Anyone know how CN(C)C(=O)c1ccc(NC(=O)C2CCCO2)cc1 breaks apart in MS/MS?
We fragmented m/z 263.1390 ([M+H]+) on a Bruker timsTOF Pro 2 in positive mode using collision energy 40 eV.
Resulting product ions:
MINOR, below 5%: [121.028 / 135.093 [C8H11N2+] / 146.024 [C8H4NO2+] / 165.103 [C9H13N2O+]]
INTERMEDIATE, 5-30%: [71.049 [C4H7O+] / 72.044 [C3H6NO+] / 92.050 [C6H6N+] / 218.081 [C12H12NO3+]]
DOMINANT, above 30% of base peak: [120.045 [C7H6NO+]]
Collision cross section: 166.3
